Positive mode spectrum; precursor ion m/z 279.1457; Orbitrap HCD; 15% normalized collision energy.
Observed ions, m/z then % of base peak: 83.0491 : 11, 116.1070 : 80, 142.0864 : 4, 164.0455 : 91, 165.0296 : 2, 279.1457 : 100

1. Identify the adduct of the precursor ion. [M+H]+
2. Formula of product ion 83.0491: C5H7O+
3. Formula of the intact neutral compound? C13H18N4O3
4. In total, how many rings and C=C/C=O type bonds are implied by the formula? 7
5. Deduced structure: c1(NC(=O)N(C)CC2CCOC2)cccc(C(N)=O)n1
